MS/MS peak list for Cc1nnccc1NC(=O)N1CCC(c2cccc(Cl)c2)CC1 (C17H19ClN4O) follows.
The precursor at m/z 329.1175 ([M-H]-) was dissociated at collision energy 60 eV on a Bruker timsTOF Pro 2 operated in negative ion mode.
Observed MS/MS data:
m/z:
65.0147 65.9981 92.0256 108.0567 134.0362
rel_int:
5 8 5 100 71
annotation:
[C3HN2-] [C3NO-] [C4H2N3-] [C5H6N3-] [C6H4N3O-]
CCS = 186.8
